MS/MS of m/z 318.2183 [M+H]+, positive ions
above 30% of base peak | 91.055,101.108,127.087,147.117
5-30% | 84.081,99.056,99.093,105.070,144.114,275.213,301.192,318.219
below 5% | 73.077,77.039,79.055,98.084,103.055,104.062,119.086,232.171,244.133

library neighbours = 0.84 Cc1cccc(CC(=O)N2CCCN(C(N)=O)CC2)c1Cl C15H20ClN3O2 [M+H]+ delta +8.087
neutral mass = 317.2103
formula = C18H27N3O2
diagnostic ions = 91.055 = benzyl/tropylium
name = 4-[2-(4-butylphenyl)acetyl]-1,4-diazepane-1-carboxamide
smiles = CCCCc1ccc(CC(=O)N2CCCN(C(N)=O)CC2)cc1
instrument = Bruker timsTOF Pro 2
collision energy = 20/40/60 eV combined
ccs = 182.6
